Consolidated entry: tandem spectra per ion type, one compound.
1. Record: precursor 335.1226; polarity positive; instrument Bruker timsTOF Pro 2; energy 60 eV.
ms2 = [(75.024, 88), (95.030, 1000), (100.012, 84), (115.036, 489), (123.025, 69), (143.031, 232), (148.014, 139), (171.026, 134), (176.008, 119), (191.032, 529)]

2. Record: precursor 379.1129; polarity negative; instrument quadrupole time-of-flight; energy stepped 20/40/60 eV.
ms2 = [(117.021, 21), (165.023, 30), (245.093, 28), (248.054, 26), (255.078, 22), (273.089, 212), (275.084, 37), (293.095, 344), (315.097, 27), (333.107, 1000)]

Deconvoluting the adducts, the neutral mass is 334.1153 from 335.1226 as [M+H]+, 334.1147 from 379.1129 as [M+HCOO]-.
Question: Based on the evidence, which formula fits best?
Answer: C14H17F3N2O4
Question: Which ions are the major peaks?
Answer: from the [M+HCOO]- precursor, 333.107 C14H16F3N2O4-; 275.084 C14H12FN2O3-
Question: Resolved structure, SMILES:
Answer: CCc1occ(C(F)(F)F)c1C(=O)N1CC(O)C(CC(N)=O)C1
